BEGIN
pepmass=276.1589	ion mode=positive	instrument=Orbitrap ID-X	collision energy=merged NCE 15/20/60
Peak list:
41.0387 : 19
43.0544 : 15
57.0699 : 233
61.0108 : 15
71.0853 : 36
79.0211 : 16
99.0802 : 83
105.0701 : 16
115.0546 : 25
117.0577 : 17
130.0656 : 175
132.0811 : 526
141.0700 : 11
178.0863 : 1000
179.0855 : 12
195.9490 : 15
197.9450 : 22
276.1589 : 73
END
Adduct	[M+H]+
Formula	C16H21NO3
Smiles	CC(C)(C)CC(=O)N1Cc2ccccc2CC1C(=O)O
